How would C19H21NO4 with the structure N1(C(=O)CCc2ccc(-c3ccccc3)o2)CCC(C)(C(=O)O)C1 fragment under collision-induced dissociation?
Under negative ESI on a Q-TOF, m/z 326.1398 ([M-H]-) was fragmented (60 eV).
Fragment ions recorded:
# MINOR (<5%)
77.0391 [C6H5-]	117.0335	141.0713 [C11H9-]	170.0746 [C12H10O-]
# INTERMEDIATE (5-30%)
119.0504 [C8H7O-]	129.0690	143.0497 [C10H7O-]	143.0889 [C11H11-]	156.0587 [C11H8O-]
# DOMINANT (>30%)
93.0350 [C6H5O-]	128.0730 [C6H10NO2-]	169.0661 [C12H9O-]	171.0819 [C12H11O-]
